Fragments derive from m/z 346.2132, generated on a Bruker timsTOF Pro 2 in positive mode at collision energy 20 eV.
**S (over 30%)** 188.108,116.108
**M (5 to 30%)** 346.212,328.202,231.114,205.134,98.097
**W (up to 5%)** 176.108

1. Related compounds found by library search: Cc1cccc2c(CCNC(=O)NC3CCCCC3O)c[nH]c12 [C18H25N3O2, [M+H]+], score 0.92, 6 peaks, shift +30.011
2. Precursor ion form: [M+H]+
3. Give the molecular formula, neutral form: C19H27N3O3
4. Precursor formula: C19H28N3O3+
5. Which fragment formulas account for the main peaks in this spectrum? 328.202 C19H26N3O2+; 231.114 C13H15N2O2+; 205.134 C12H17N2O+; 188.108 C12H14NO+; 116.108 C6H14NO+; 98.097 C6H12N+
6. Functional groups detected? lactam, alcohol, urea, benzene ring
7. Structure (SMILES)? O=C(NCc1ccc(N2CCCCC2=O)cc1)NC1CCCCC1O
8. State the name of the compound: 3-(2-hydroxycyclohexyl)-1-{[4-(2-oxopiperidin-1-yl)phenyl]methyl}urea
